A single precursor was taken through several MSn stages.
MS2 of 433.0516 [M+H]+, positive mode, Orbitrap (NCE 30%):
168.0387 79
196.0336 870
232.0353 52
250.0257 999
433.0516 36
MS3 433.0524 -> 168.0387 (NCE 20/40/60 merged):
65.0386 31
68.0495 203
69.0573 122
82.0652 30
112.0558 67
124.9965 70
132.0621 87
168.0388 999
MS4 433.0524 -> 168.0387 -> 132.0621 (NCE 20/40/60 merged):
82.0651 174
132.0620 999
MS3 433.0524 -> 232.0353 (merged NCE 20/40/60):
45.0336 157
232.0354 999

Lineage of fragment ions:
C14H15ClF5N4O2S+ -(C8H6F3N3O2S)-> C6H9ClF2N+ -(ClH)-> C6H8F2N+
C14H15ClF5N4O2S+ -(C6H7ClF3NO)-> C8H8F2N3OS+
{"formula": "C14H14ClF5N4O2S", "smiles": "COCc1nn2c(CN3CC(CC(F)(F)Cl)CC3=O)c(C(F)(F)F)nc2s1", "name": "Padsevonil"}
